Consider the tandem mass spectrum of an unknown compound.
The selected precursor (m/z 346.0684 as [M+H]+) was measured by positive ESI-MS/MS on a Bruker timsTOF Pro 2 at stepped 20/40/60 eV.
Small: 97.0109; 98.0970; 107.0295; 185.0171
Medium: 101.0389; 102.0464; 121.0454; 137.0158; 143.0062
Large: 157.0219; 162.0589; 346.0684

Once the [M+H]+ adduct is accounted for, M = 346.0684 - 1.0073 = 345.0611 Da.
Formula: C15H17ClFNO3S, +2.8 ppm, RDBE 7 (one of 103 candidates at 10 ppm).
Breaking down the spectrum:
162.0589 C6H12NO2S+, loss of C9H6ClFO
157.0219 C8H7ClF+, loss of C7H11NO3S
143.0062 C7H5ClF+, loss of C8H13NO3S
137.0158 C8H6Cl+, loss of C7H12FNO3S
121.0454 C8H6F+, loss of C7H12ClNO3S
102.0464 C8H6+, loss of C7H12ClFNO3S
101.0389 C8H5+, loss of C7H13ClFNO3S
Substructure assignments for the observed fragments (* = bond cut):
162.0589 *N1CC2CS(=O)(=O)CC2C1
157.0219 *CCc1ccc(Cl)c(F)c1
143.0062 *Cc1ccc(Cl)c(F)c1
137.0158 *CCc1ccc(Cl)c(*)c1
Assigned: (3aR,6aS)-5-[3-(4-chloro-3-fluorophenyl)propanoyl]-hexahydro-1H-2lambda6-thieno[3,4-c]pyrrole-2,2-dione / C15H17ClFNO3S / O=C(CCc1ccc(Cl)c(F)c1)N1CC2CS(=O)(=O)CC2C1
